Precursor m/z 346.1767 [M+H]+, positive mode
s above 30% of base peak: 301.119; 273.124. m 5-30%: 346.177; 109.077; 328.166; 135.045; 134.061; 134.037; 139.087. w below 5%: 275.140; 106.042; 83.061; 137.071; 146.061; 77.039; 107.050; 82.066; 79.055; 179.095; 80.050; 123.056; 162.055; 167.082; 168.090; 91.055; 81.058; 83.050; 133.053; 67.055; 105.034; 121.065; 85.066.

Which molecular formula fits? C18H23N3O4. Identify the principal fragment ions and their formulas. 301.119 C16H17N2O4+, 273.124 C15H17N2O3+, 109.077 C6H9N2+. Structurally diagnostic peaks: 77.039 = phenyl. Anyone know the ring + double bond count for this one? 9. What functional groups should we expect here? amide; benzene ring. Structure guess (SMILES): CCNC(=O)c1cccc(C)c1OCc1nnc(C2CCCOC2)o1. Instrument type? Bruker timsTOF Pro 2. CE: stepped 20/40/60 eV. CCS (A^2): 183.8.
